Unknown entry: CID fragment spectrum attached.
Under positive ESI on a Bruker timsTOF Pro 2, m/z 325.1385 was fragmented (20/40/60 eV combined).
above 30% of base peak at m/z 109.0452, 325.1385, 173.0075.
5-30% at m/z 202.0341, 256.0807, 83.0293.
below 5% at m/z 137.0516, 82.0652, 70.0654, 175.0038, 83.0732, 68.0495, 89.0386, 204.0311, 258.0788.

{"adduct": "[M+H]+", "precursor_ion": "C16H22FN2O2S+", "fragments": "256.0807 C12H15FNO2S+, 202.0341 C8H9FNO2S+, 173.0075 C7H6FO2S+, 109.0452 C7H6F+", "formula": "C16H21FN2O2S", "smiles": "Cc1cc(F)cc(S(=O)(=O)N2CCC(N3CC=CC3)CC2)c1"}
